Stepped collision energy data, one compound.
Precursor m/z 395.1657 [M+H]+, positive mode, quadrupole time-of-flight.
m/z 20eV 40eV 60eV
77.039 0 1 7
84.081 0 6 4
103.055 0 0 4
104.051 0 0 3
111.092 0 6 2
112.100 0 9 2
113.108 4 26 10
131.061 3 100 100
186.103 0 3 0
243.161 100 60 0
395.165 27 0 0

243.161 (C14H19N4+) dominates at low energy and 131.061 (C8H7N2+) at high energy.
Formula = C20H22N6OS
Smiles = CC(c1nc(-c2cccs2)no1)N1CCN(Cc2ccc3cn[nH]c3c2)CC1
Name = 6-[(4-{1-[3-(thiophen-2-yl)-1,2,4-oxadiazol-5-yl]ethyl}piperazin-1-yl)methyl]-1H-indazole
